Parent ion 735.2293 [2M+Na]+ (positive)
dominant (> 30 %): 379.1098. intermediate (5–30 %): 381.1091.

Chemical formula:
C19H20N2O3S
Instrument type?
Bruker timsTOF Pro 2
CE:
20 eV
Collision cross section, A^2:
262.0
